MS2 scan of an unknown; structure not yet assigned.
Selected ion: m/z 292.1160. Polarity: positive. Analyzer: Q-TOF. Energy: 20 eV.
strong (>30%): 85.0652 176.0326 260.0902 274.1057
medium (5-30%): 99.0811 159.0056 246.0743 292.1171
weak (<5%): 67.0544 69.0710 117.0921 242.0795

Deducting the [M+H]+ adduct from the precursor gives 292.1160 - 1.0073 = 291.1087 Da.
Formula: C13H16F3NO3, +1.7 ppm, RDBE 5 (one of 31 candidates at 10 ppm).
My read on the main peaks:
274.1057 C13H15F3NO2+, loss of water (H2O)
260.0902 C12H13F3NO2+, loss of methanol (CH4O)
246.0743 C11H11F3NO2+, loss of C2H6O
242.0795 C12H11F3NO+, loss of CH6O2
176.0326 C7H5F3NO+, loss of C6H12O2
159.0056 C7H2F3O+, loss of C6H15NO2
99.0811 C6H11O+, loss of C7H6F3NO2
85.0652 C5H9O+, loss of C8H8F3NO2
Substructures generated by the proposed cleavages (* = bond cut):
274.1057 *CCC(C)(COC)NC(=O)c1cc(F)c(F)cc1F
242.0795 *CCC(C)(C*)NC(=O)c1cc(F)c(F)cc1F
176.0326 *NC(=O)c1cc(F)c(F)cc1F
159.0056 *C(=O)c1cc(F)c(F)cc1F
Confirmed: COCC(C)(CCO)NC(=O)c1cc(F)c(F)cc1F (C13H16F3NO3).
